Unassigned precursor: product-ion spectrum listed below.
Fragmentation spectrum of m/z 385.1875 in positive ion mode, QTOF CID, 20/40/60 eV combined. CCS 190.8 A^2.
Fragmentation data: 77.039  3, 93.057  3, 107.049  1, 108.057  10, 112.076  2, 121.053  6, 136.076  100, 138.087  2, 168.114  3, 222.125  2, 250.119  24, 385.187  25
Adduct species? [M+H]+. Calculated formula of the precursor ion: C20H25N4O4+. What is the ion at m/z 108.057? C5H6N3+. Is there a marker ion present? 77.039 = phenyl. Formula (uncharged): C20H24N4O4. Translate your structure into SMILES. n1oc(C2CCN(C(=O)C3CC(=O)N(c4cccc(OC)c4)C3)CC2)nc1C.
